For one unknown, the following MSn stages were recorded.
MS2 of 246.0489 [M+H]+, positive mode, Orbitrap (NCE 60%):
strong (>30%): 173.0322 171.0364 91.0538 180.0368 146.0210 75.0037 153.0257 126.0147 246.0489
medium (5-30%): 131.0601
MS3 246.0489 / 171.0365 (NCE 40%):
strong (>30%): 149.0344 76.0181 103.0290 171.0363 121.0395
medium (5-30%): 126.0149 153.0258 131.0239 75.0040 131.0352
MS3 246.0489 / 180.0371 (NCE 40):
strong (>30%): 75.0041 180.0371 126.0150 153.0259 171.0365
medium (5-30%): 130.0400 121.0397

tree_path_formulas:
C9H7F3N3O2+, minus CH3FO2 gives C8H4F2N3+
Provide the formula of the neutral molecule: C9H6F3N3O2. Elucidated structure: Cc1cc(C(F)(F)F)n2nc(C(=O)O)cc2n1.
